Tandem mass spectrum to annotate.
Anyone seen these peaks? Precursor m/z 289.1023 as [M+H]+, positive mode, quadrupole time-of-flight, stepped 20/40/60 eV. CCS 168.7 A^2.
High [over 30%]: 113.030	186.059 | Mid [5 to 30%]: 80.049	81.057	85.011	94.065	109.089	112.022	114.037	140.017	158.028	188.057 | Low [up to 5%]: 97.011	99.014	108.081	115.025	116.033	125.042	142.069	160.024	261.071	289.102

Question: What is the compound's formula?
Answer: C12H17FN2O3S
Question: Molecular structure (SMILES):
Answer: CCOC(=O)c1sc(NC(=O)NCCCF)cc1C
